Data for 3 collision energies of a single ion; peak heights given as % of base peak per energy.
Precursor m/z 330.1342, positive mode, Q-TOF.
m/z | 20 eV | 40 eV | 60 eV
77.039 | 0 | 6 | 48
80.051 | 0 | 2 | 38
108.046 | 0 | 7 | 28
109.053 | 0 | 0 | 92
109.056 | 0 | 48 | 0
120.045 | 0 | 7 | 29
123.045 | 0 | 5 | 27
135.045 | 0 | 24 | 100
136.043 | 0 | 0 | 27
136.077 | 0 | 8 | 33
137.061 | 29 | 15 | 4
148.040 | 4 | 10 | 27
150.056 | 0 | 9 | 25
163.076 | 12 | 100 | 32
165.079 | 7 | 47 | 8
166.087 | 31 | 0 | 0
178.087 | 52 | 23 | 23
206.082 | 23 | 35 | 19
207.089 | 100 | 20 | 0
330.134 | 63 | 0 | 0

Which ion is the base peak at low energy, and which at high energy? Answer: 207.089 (C11H13NO3+) and 135.045 (C8H7O2+), respectively.
adduct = [M+H]+
fragments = 207.089 C11H13NO3+, 206.082 C11H12NO3+, 178.087 C10H12NO2+, 166.087 C9H12NO2+, 165.079 C9H11NO2+, 150.056 C8H8NO2+, 148.040 C8H6NO2+, 137.061 C8H9O2+
formula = C18H19NO5
smiles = COc1ccc(OCC(=O)Nc2ccc3c(c2)OCCCO3)cc1
name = N-(3,4-dihydro-2H-1,5-benzodioxepin-7-yl)-2-(4-methoxyphenoxy)acetamide
